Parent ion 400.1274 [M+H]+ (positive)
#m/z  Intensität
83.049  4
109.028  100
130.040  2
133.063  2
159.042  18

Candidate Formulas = C24H18FN3S (-1.1 ppm), C21H16F3N3O2 (+1.7 ppm), C13H26ClF4N3S2 (+2.1 ppm), C21H19F2N3OS (-3.9 ppm), C18H23ClFN3O2S (+4.4 ppm); 79 CHNOPSFCl formulas within 5 ppm
Formula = C21H16F3N3O2
Groups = amide, benzene ring, furan, pyrazole, trifluoromethyl
Smiles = Cc1occc1C(=O)Nc1nn(Cc2ccc(C(F)(F)F)cc2)c2ccccc12
Name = NP-G2-044
Instrument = Orbitrap ID-X
Collision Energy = 60% (normalized)
